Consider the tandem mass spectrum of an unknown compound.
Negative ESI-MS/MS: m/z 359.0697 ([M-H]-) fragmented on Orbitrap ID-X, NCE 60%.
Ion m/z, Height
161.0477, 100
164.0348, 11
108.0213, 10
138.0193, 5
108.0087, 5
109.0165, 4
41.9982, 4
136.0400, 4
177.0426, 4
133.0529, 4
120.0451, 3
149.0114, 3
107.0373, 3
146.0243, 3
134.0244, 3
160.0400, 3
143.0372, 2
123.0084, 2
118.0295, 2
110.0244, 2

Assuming [M-H]-, subtracting the adduct gives 359.0697 + 1.0073 = 360.0770 Da for the neutral.
Elemental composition C17H16N2O5S (-2.8 ppm, RDBE 11), picked from 67 formulas within 5 ppm.
How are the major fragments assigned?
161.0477 C9H7NO2-, loss of C8H8NO3S
136.0400 C7H6NO2-, loss of C10H9NO3S
133.0529 C8H7NO-, loss of C9H8NO4S
41.9982 CNO-, loss of C16H15NO4S; cyanate
Interpreted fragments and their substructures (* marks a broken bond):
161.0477 *c1ccc2c(c1)NC(=O)C(C)O2
133.0529 *N1CCOc2ccccc21
Result: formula C17H16N2O5S, SMILES O1c2ccc(S(=O)(=O)N3CCOc4ccccc43)cc2NC(=O)C1C
